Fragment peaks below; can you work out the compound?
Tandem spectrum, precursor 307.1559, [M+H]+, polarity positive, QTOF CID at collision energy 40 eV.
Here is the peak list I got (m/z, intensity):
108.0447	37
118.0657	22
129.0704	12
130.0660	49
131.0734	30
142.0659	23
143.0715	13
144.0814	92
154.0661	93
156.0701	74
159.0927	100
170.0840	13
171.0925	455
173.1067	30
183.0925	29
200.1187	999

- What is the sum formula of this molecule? C18H18N4O
- What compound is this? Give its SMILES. n1(-c2ccccc2)ncc2c1CCN(C(=O)c1[nH]ccc1C)C2
- Name: 3-methyl-2-{1-phenyl-1H,4H,5H,6H,7H-pyrazolo[4,3-c]pyridine-5-carbonyl}-1H-pyrrole
